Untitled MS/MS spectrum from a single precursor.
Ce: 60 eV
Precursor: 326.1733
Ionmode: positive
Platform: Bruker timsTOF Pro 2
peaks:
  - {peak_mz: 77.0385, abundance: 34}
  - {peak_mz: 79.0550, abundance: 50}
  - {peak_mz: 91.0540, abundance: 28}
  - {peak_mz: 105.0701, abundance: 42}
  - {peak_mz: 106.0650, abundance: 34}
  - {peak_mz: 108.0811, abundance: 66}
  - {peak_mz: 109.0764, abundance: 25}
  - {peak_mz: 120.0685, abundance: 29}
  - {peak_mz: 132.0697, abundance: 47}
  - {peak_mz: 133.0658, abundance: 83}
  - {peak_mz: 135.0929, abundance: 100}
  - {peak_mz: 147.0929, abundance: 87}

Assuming [M+H]+, subtracting the adduct gives 326.1733 - 1.0073 = 325.1660 Da for the neutral.
Of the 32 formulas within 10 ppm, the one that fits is C16H19N7O (+2.8 ppm, RDBE 11).
Breaking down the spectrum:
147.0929 C9H11N2+, loss of C7H9N5O
135.0929 C8H11N2+, loss of C8H9N5O
132.0697 C8H8N2+, loss of C8H12N5O
120.0685 C7H8N2+, loss of C9H12N5O
109.0764 C6H9N2+, loss of C10H11N5O
106.0650 C7H8N+, loss of C9H12N6O
These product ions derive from Cc1c(C2C(CNc3nccnc3C#N)CC(=O)N2C)cnn1C, molecular formula C16H19N7O.
